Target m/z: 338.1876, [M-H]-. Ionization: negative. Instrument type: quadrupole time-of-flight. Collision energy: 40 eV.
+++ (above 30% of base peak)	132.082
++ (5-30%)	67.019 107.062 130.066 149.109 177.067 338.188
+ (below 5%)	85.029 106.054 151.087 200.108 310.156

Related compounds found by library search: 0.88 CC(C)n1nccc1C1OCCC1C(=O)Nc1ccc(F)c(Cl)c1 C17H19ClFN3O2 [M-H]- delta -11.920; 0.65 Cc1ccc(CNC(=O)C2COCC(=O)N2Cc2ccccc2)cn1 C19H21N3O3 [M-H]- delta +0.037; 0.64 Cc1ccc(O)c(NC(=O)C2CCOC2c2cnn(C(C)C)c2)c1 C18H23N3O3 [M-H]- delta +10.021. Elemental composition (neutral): C20H25N3O2. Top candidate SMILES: CC(C)n1nccc1C1OCCC1C(=O)Nc1ccc2c(c1)CCC2.
